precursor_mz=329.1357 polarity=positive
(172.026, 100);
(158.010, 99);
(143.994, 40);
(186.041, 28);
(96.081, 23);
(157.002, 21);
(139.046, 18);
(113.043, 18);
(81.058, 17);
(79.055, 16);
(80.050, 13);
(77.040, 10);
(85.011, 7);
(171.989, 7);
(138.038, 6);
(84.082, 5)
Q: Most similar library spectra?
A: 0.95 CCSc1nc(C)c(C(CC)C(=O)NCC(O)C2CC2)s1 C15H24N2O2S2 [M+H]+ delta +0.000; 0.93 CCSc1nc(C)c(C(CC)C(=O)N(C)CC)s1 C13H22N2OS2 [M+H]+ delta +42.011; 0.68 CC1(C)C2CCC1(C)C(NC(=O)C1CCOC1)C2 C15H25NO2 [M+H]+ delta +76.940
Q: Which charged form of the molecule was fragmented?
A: [M+H]+
Q: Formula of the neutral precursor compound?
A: C15H24N2O2S2
Q: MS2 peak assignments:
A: 186.041 C8H12NS2+, 172.026 C7H10NS2+, 158.010 C6H8NS2+, 143.994 C5H6NS2+, 139.046 C7H9NS+, 96.081 C6H10N+, 81.058 C5H7N+, 80.050 C5H6N+
Q: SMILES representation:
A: CCSc1nc(C)c(C(CC)C(=O)N2CCCC(O)C2)s1
Q: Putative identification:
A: 2-[2-(ethylsulfanyl)-4-methyl-1,3-thiazol-5-yl]-1-(3-hydroxypiperidin-1-yl)butan-1-one
Q: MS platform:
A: Bruker timsTOF Pro 2
Q: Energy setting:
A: 60 eV
Q: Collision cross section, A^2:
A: 178.4
